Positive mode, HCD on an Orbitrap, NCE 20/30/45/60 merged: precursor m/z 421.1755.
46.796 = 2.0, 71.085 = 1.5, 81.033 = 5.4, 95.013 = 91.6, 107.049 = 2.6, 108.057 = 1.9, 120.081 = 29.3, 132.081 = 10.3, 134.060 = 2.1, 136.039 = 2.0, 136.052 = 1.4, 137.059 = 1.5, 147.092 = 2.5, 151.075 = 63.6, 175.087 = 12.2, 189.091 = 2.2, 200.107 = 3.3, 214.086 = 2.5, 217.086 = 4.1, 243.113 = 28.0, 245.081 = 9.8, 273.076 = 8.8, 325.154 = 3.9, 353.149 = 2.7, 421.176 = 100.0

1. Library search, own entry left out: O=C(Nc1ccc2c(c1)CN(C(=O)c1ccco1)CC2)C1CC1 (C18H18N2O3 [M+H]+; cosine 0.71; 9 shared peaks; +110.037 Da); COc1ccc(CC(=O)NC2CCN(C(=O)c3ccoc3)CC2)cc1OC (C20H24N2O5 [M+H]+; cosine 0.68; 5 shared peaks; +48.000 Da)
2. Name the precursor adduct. [M+H]+
3. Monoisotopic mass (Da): 420.1685
4. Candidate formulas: C12H31Cl2N8O2P (-0.6 ppm), C11H27Cl2FN10O2 (+0.6 ppm), C24H24N2O5 (-0.7 ppm), C13H26ClN10O2P (+3.8 ppm); 83 CHNOPSFCl formulas within 5 ppm
5. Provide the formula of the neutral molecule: C24H24N2O5
6. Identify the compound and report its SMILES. COc1ccc(CC(=O)Nc2ccc3c(c2)CN(C(=O)c2ccco2)CC3)cc1OC
